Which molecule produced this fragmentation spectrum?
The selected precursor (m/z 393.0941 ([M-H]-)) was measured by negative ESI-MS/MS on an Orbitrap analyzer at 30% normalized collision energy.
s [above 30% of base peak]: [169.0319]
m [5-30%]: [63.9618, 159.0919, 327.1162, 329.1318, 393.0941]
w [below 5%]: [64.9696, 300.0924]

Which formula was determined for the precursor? C18H21N2O4S2-. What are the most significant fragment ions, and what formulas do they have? 329.1318 C18H21N2O2S-; 327.1162 C18H19N2O2S-; 169.0319 C8H9O2S-; 159.0919 C10H11N2-; 63.9618 O2S-. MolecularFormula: C18H22N2O4S2. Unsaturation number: 9. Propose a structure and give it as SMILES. Cc1ccc(C)c(S(=O)(=O)Nc2ccc(N3CCCCS3(=O)=O)cc2)c1.
